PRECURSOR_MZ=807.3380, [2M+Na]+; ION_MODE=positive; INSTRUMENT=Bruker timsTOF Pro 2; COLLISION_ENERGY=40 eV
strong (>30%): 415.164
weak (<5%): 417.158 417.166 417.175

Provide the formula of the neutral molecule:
C23H24N2O4
Which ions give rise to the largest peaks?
415.164 C23H24N2NaO4+
Double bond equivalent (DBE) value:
13
